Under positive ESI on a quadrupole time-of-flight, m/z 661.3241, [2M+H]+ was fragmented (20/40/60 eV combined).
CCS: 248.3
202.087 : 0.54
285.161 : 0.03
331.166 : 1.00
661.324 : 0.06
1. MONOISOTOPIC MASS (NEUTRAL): 330.1580
2. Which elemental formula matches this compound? C18H22N2O4
3. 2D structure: CC1(C(=O)O)CCN(C(=O)c2ccc(CN3CCCC3=O)cc2)C1
